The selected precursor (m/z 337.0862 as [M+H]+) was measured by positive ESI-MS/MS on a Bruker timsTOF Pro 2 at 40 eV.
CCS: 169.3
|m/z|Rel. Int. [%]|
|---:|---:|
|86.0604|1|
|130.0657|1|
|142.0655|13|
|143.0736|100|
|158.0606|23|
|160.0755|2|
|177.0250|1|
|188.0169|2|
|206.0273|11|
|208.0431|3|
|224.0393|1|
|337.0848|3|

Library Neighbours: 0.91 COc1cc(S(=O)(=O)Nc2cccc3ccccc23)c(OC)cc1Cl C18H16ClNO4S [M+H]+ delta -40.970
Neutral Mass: 336.0780
Candidate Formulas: C16H18ClN2O2P (-1.5 ppm), C15H16N2O5S (+2.8 ppm), C13H18F2N2O2S2 (+3.4 ppm); 102 CHNOPSFCl formulas within 10 ppm
Formula: C15H16N2O5S
Precursor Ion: C15H17N2O5S+
Smiles: Cc1ccc2ncccc2c1S(=O)(=O)N1CCOCC1C(=O)O
